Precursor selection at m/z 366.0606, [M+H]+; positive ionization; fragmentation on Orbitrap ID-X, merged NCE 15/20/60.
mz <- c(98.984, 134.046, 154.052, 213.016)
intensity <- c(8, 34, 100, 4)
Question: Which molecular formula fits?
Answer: C10H13FN5O7P
Question: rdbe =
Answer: 7
Question: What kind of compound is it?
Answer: Purine nucleotides / Purine ribonucleotides
Question: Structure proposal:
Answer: Nc1nc(F)nc2c1ncn2C1OC(COP(=O)(O)O)C(O)C1O
Question: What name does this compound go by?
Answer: fludarabine phosphate
